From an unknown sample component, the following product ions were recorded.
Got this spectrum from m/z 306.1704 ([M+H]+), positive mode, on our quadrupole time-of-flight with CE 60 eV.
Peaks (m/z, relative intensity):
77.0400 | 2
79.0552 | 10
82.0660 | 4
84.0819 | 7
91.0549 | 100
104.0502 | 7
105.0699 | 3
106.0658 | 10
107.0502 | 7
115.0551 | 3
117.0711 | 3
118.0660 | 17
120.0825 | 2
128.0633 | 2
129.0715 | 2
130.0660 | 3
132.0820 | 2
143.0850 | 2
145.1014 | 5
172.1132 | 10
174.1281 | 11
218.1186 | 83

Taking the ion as [M+H]+, the neutral mass is 306.1704 - 1.0073 = 305.1631 Da.
Mass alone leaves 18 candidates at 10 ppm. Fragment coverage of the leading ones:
C17H23NO4 +1.4 ppm, 100%
C10H20FN7O3 +6.4 ppm, 88%
C15H20FN5O -6.8 ppm, 100%
Fragment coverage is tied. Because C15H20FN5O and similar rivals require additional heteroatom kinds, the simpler C17H23NO4 is chosen (+1.4 ppm; RDBE 7).
Fragment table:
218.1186 C13H16NO2+, loss of C4H8O2
174.1281 C12H16N+, loss of C5H8O4
172.1132 C12H14N+, loss of C5H10O4
118.0660 C8H8N+, loss of C9H16O4
106.0658 C7H8N+, loss of C10H16O4
104.0502 C7H6N+, loss of C10H18O4
91.0549 C7H7+, loss of C10H17NO4; benzyl/tropylium
84.0819 C5H10N+, loss of C12H14O4; tetrahydropyridinium (piperidine type)
79.0552 C6H7+, loss of C11H17NO4
Product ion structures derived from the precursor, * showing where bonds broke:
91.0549 *C(*)c1ccccc1
84.0819 *C1CCCN(*)C1
79.0552 *c1ccccc1
Output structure CCOC(=O)C1CCCN(C(=O)C(OC)c2ccccc2)C1, formula C17H23NO4.
